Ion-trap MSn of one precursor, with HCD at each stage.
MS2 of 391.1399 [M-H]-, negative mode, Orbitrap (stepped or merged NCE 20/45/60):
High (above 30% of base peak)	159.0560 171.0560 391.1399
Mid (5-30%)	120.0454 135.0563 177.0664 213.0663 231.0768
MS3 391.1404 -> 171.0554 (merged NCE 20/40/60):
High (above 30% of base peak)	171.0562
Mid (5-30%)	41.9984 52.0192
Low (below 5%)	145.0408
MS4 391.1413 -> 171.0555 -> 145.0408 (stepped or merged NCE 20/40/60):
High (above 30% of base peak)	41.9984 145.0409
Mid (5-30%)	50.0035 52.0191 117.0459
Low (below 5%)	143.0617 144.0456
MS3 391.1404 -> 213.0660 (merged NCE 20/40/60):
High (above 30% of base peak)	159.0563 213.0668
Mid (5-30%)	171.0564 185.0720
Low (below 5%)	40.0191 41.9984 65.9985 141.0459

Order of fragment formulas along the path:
C21H19N4O4- -(C11H12N2O3)-> C10H7N2O- -(C2H2)-> C8H5N2O-
C21H19N4O4- -(C9H10N2O2)-> C12H9N2O2-
1. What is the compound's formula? C21H20N4O4
2. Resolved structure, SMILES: CN1C(=O)COc2cc(NC(=O)CCCc3nc(=O)c4ccccc4[nH]3)ccc21
